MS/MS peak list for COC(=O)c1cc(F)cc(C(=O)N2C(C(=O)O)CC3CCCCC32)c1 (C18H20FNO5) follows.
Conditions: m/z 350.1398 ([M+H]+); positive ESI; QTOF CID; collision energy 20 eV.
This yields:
BEGIN PEAKS
107.086[3] C8H11+
124.113[12] C8H14N+
181.030[38] C9H6FO3+
198.057[9] C9H9FNO3+
304.135[100] C17H19FNO3+
350.140[29] C18H21FNO5+
END PEAKS
CCS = 181.2
